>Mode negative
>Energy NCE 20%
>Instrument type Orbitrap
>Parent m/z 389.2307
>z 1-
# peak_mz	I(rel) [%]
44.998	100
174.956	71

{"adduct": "[M+HCOO]-", "neutral_mass": "344.2325", "formula": "C18H28N6O", "precursor_ion": "C19H29N6O3-"}
